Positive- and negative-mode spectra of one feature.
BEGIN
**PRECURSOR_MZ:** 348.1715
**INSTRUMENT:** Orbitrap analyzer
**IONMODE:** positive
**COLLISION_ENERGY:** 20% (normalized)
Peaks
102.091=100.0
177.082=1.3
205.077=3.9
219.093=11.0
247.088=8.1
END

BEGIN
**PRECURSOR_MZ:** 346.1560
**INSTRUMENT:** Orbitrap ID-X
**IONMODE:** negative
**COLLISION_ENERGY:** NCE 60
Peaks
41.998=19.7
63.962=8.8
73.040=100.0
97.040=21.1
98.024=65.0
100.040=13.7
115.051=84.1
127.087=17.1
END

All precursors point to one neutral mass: 347.1642 from 348.1715 as [M+H]+, 347.1633 from 346.1560 as [M-H]-.
FORMULA	C18H22FN3O3
FRAGMENTS	from the [M-H]- precursor, 127.087 C6H11N2O-, 115.051 C4H7N2O2-, 98.024 C4H4NO2-, 97.040 C4H5N2O-, 41.998 CNO-
SMILES	CC(=O)NC(Cc1c[nH]c2cc(F)ccc12)C(=O)N1CCC(CO)C1
